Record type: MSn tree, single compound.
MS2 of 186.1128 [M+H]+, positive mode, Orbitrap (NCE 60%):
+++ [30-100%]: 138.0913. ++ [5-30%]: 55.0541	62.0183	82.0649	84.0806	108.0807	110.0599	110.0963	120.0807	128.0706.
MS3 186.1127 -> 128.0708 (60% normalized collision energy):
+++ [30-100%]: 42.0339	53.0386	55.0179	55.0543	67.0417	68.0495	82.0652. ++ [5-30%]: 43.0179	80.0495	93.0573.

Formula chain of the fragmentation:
C9H16NO3+ -(C3H6O)-> C6H10NO2+
FORMULA	C9H15NO3
CLASS	Organoheterocyclic compounds > Quinuclidines > Quinuclidones
SMILES	C(O)C1(CO)C(=O)C2CCN1CC2
NAME	prima-1
